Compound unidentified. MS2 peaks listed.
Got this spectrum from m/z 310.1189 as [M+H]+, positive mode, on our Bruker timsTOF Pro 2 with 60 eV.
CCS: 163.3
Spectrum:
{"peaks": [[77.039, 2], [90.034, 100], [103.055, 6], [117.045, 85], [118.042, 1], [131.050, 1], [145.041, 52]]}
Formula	C17H15N3O3
Smiles	O=C(O)c1ccc(CCNC(=O)c2cccc3cn[nH]c23)cc1
